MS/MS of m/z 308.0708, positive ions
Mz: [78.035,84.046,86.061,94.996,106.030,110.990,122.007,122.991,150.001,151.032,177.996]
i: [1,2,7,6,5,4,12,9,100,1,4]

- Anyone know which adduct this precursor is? [M+H]+
- what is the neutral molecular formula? C13H13N3O4S
- Structure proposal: NC(=O)C1CN(C(=O)c2cnc(-c3ccco3)s2)CCO1
- Instrument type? Bruker timsTOF Pro 2
- Energy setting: 60 eV
- CCS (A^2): 165.9
